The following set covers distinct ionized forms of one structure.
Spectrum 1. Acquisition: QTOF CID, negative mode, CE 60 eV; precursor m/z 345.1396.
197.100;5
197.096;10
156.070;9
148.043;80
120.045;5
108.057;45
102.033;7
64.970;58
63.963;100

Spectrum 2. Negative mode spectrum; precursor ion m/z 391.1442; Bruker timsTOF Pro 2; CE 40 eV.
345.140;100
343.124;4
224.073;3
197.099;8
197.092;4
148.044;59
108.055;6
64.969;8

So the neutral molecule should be 346.1469 from 345.1396 as [M-H]-; 346.1460 from 391.1442 as [M+HCOO]-.
1. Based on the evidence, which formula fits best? C17H22N4O2S
2. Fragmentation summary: from the [M-H]- precursor, 148.043 C5H10NO2S-; 108.057 C5H6N3-; 102.033 C7H4N-; 64.970 HO2S-; 63.963 O2S-
3. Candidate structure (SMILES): Cc1nccc(NCc2cccc(S(=O)(=O)N3CCCCC3)c2)n1
